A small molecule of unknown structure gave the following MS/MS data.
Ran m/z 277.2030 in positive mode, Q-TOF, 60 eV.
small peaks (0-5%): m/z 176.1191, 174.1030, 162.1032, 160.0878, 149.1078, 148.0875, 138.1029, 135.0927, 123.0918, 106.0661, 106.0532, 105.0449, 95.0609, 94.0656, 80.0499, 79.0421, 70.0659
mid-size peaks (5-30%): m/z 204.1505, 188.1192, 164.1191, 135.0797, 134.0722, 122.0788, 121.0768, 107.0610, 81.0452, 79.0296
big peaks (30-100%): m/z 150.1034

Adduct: [M+H]+
Neutral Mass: 276.1950
Precursor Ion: C15H25N4O+
Fragments: 204.1505 C12H18N3+; 188.1192 C11H14N3+; 150.1034 C8H12N3+; 134.0722 C7H8N3+; 121.0768 C7H9N2+; 107.0610 C6H7N2+; 81.0452 C4H5N2+; 79.0296 C4H3N2+
Formula: C15H24N4O
Rdbe: 6
Groups: amide, aniline nitrogen, piperidine, pyrimidine
Smiles: CC(=O)N(C)C1CCN(c2ccnc(C(C)C)n2)CC1
